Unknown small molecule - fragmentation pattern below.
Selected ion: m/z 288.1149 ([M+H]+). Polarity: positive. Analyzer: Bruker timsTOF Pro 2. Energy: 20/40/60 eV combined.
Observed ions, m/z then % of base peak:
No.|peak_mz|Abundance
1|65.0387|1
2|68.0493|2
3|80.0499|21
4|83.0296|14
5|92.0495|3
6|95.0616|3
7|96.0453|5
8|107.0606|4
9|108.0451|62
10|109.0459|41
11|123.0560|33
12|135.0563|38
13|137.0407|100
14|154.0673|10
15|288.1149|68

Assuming [M+H]+, what neutral mass results? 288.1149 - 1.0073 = 287.1076 Da.
Filtering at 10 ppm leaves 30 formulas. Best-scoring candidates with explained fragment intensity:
C8H14FN9S -0.2 ppm, 100%
C12H15F2N3O3 -1.8 ppm, 100%
C15H14FN3O2 +2.2 ppm, 100%
C13H19FNO3P -3.6 ppm, 100%
C8H11F2N9O +7.5 ppm, 100%
Fragment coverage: C15H14FN3O2 equals C8H14FN9S. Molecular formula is C15H14FN3O2 (+2.2 ppm, RDBE 10).
What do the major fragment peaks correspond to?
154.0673 C8H9FNO+, loss of C7H6N2O
137.0407 C8H6FO+, loss of C7H9N3O
109.0459 C7H6F+, loss of C8H9N3O2; fluorobenzyl
107.0606 C6H7N2+, loss of C9H8FNO2
Substructure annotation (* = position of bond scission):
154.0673 *N(*)C(=O)c1cc(C)ccc1F
137.0407 *C(=O)c1cc(C)ccc1F
109.0459 *c1cc(C)ccc1F
Annotation: Cc1ccc(F)c(C(=O)N2CCc3nc[nH]c(=O)c3C2)c1, C15H14FN3O2
